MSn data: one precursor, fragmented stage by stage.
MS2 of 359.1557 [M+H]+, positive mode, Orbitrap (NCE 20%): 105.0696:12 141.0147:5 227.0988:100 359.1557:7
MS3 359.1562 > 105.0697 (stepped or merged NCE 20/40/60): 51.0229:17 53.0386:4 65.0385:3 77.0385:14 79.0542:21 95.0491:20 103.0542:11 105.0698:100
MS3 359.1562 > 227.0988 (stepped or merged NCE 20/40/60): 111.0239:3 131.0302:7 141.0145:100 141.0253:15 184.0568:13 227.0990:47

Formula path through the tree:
C20H21F2N2O2+ -(C12H12F2N2O2)-> C8H9+
C20H21F2N2O2+ -(C9H8O)-> C11H13F2N2O+
Formula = C20H20F2N2O2
Smiles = Cc1ccc(CC(=O)N2CCN(C(=O)c3ccc(F)cc3F)CC2)cc1
